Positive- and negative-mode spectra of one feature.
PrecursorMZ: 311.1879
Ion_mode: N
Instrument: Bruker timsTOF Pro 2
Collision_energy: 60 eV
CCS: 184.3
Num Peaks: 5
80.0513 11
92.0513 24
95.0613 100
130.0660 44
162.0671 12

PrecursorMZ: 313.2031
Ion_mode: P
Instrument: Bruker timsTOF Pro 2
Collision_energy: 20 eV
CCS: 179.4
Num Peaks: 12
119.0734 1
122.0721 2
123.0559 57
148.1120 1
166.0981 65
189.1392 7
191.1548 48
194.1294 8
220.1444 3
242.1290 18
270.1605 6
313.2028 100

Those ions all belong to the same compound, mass 312.1952 from 311.1879 as [M-H]-, 312.1958 from 313.2031 as [M+H]+.
{"formula": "C18H24N4O", "fragments": "from the [M+H]+ precursor, 242.1290 C14H16N3O+, 194.1294 C10H16N3O+, 191.1548 C12H19N2+, 166.0981 C8H12N3O+, 123.0559 C6H7N2O+", "name": "1-(4,5-dimethyl-1H-pyrazole-3-carbonyl)-2-ethyl-4-phenylpiperazine", "smiles": "CCC1CN(c2ccccc2)CCN1C(=O)c1n[nH]c(C)c1C"}
